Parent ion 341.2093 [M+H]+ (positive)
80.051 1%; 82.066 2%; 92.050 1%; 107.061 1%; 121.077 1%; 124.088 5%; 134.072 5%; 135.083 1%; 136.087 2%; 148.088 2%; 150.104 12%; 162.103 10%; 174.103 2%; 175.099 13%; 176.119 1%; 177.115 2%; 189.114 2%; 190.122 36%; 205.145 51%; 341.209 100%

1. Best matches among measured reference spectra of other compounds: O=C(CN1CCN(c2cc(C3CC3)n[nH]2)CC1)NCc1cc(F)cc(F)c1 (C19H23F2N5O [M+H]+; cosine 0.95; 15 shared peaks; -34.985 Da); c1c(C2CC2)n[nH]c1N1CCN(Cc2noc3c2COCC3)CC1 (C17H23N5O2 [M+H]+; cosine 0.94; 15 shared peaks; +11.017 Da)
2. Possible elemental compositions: C15H25FN6O2 (-0.8 ppm), C17H28F4O2 (-1.5 ppm), C18H24N6O (+2.5 ppm), C18H32N2S2 (+3.9 ppm), C13H30FN4O3P (-5.7 ppm); 33 CHNOPSFCl formulas within 10 ppm
3. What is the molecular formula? C18H24N6O
4. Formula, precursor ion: C18H25N6O+
5. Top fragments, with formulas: 205.145 C11H17N4+; 175.099 C9H11N4+; 162.103 C9H12N3+; 150.104 C8H12N3+; 134.072 C7H8N3+; 124.088 C6H10N3+
6. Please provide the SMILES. C1CN(CC(=O)NCc2cccnc2)CCN1c1cc(C2CC2)n[nH]1
7. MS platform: Bruker timsTOF Pro 2
8. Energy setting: stepped 20/40/60 eV
9. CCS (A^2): 181.1
